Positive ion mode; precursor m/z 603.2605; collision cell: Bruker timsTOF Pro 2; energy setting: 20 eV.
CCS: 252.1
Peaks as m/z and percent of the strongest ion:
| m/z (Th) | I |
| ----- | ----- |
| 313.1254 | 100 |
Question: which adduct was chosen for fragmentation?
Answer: [2M+Na]+
Question: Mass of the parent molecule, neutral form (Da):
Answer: 290.1354
Question: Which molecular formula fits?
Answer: C12H17F3N4O
Question: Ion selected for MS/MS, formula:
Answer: C24H34F6N8NaO2+
